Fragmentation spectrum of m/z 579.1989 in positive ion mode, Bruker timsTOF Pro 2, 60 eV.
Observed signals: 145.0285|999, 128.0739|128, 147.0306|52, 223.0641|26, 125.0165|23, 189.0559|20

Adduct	[2M+H]+
Neutral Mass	289.0950
Formula	C15H15NO5
Smiles	O=C(O)CC1CN(C(=O)c2coc3ccccc23)CCO1
